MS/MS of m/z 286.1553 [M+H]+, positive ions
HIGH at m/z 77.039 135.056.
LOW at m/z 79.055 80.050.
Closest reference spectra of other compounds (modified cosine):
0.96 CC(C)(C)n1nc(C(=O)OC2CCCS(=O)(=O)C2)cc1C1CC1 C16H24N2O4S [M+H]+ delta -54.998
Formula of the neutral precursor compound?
C16H19N3O2
Please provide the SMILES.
CCCOc1cccc(NC(=O)c2cc(C3CC3)[nH]n2)c1
Instrument:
Bruker timsTOF Pro 2
Energy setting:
40 eV
CCS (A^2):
175.8
